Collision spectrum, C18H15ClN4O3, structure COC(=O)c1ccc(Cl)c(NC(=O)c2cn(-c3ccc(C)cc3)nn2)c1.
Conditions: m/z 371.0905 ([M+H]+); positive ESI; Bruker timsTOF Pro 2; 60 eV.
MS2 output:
ABUNDANT (>30%): [77.038 [C6H5+]; 91.054 [C7H7+]; 103.054; 130.065]
LESS ABUNDANT (5-30%): [117.057; 158.060; 166.006 [C8H5ClNO+]; 219.092]
Collision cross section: 188.3
